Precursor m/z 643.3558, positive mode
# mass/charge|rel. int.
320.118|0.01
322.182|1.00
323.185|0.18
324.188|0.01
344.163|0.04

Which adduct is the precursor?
[2M+H]+
Formula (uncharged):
C18H24FNO3
Which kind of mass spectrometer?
Bruker timsTOF Pro 2
Collision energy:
20 eV
CCS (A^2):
237.6
